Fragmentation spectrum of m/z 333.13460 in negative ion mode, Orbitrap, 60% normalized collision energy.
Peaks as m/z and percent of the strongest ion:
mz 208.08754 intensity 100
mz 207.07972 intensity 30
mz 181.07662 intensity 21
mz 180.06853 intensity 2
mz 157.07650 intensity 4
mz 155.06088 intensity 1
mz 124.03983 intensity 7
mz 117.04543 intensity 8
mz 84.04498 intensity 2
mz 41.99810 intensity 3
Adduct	[M-H]-
Candidate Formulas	C12H15FN10O (+1.3 ppm), C14H26F4S2 (+2.0 ppm), C11H19F5N4O2 (-2.8 ppm), C19H18N4O2 (-3.3 ppm); 30 CHNOPSFCl formulas within 5 ppm
Formula	C19H18N4O2
Precursor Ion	C19H17N4O2-
Smiles	O=C(CNC(=O)C1CC1)Nc1ccc(-n2cnc3ccccc32)cc1
